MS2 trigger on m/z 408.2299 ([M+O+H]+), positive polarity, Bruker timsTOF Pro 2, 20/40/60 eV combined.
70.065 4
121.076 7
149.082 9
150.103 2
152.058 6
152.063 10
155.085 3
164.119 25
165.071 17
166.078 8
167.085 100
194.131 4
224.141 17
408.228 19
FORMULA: C24H29N3O2
SMILES: OC(COC(c1ccccc1)c1ccccc1)CN1CCC(c2ccn[nH]2)CC1
